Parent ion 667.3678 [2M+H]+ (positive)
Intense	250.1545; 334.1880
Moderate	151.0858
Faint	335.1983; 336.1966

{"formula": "C16H23N5O3", "smiles": "COC1CC(c2nc(C)no2)N(C(=O)c2cc(C(C)(C)C)n[nH]2)C1", "instrument": "Bruker timsTOF Pro 2", "collision_energy": "40 eV", "ccs": "268.6"}
